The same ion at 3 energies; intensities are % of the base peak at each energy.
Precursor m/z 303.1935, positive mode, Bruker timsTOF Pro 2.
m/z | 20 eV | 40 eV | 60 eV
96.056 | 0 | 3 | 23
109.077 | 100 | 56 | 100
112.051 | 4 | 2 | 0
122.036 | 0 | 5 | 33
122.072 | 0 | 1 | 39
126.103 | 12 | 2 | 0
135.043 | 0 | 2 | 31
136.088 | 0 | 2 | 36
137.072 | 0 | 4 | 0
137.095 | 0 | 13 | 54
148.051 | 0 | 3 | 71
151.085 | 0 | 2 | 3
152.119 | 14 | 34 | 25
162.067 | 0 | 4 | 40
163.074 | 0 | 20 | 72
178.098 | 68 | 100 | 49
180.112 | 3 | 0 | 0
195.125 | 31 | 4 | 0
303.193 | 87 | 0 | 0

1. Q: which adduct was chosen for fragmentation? [M+H]+
2. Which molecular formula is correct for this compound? C15H22N6O
3. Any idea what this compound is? 1-(2-tert-butylpyrimidin-5-yl)-3-[1-(1-methyl-1H-pyrazol-4-yl)ethyl]urea
4. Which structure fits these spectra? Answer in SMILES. CC(NC(=O)Nc1cnc(C(C)(C)C)nc1)c1cnn(C)c1
